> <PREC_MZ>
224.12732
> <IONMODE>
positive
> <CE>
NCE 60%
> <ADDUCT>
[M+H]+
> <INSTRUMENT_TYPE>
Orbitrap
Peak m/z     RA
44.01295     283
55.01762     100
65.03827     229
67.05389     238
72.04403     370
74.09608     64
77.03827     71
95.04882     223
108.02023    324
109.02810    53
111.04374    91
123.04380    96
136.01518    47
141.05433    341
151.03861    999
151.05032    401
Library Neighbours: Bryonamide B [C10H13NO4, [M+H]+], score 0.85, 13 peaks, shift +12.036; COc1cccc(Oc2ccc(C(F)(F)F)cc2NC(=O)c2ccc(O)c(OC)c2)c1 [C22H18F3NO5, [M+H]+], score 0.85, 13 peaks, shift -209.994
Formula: C12H17NO3
Smiles: CCN(CC)C(=O)c1ccc(O)c(OC)c1
Name: Ethamivan
